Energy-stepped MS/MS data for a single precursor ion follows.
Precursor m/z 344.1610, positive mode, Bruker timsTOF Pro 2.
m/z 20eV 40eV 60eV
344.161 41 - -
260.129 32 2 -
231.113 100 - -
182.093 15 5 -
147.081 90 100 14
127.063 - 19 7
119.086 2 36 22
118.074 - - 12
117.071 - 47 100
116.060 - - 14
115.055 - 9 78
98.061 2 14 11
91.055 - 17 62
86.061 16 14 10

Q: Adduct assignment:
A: [M+H]+
Q: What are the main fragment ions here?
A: 260.129 C15H18NO3+, 182.093 C8H12N3O2+, 147.081 C10H11O+, 127.063 C6H9NO2+, 119.086 C9H11+, 117.071 C9H9+, 115.055 C9H7+, 98.061 C5H8NO+
Q: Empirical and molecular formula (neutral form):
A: C18H21N3O4
Q: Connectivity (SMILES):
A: C(=O)(COc1ccc2c(c1)CCC2)N1CCOCC1c1nnc(C)o1
Q: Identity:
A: 2-(2,3-dihydro-1H-inden-5-yloxy)-1-[3-(5-methyl-1,3,4-oxadiazol-2-yl)morpholin-4-yl]ethan-1-one
